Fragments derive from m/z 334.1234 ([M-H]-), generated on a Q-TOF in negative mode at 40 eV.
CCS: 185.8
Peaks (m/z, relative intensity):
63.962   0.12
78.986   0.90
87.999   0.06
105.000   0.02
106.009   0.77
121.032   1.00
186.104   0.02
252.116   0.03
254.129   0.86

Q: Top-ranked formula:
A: C16H21N3O3S
Q: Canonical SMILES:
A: Cc1cc(C)n(-c2cccc(NC(=O)C(C)(C)S(C)(=O)=O)c2)n1
